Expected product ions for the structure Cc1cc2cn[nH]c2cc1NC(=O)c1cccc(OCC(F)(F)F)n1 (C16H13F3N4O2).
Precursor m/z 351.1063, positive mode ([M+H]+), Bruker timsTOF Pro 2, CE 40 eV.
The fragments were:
78.035 2
93.022 13
131.061 3
149.072 4
158.043 3
174.067 29
176.032 100 C7H5F3NO+
178.048 8 C7H7F3NO+
194.043 13
204.027 5 C8H5F3NO2+
223.075 3
250.085 12
333.095 5 C16H12F3N4O+
351.107 7 C16H14F3N4O2+
Collision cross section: 181.0
